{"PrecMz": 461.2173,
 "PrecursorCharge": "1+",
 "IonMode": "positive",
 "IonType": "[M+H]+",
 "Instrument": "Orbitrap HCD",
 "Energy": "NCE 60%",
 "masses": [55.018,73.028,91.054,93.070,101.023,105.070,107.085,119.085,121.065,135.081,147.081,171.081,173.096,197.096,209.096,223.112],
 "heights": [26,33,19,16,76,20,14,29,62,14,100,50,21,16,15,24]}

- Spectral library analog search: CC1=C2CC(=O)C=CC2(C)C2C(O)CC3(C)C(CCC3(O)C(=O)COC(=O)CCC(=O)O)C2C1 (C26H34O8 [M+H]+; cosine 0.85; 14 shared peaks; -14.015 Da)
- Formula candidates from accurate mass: C25H32O8 (+0.7 ppm), C20H35F3O6S (-1.3 ppm), C24H36ClF2O2P (-2.0 ppm), C20H32F4O7 (+3.5 ppm), C23H29FN4O5 (-4.7 ppm); 96 CHNOPSFCl formulas within 5 ppm
- Elemental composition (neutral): C25H32O8
- Top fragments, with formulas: 147.081 C10H11O+, 121.065 C8H9O+, 101.023 C4H5O3+
- Name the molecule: Prednisolone hemisuccinate
- SMILES: CC12C=CC(=O)C=C1CCC1C2C(O)CC2(C)C1CCC2(O)C(=O)COC(=O)CCC(=O)O
